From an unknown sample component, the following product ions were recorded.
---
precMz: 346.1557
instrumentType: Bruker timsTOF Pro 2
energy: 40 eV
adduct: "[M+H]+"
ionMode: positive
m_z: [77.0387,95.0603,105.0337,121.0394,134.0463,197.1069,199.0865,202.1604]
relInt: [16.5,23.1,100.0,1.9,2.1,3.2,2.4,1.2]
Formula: C21H19N3O2
Smiles: O=C(NC(Cc1ccccc1)C(=O)Nc1cccnc1)c1ccccc1
Name: 3-phenyl-2-(phenylformamido)-N-(pyridin-3-yl)propanamide
